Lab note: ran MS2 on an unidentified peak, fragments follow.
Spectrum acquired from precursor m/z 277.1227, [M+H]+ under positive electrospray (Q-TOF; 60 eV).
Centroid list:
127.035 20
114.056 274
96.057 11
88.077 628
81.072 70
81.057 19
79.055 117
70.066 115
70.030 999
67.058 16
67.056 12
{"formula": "C11H20N2O4S", "groups": "urea, morpholine", "smiles": "O=C(NCC1CCCCS1(=O)=O)N1CCOCC1"}
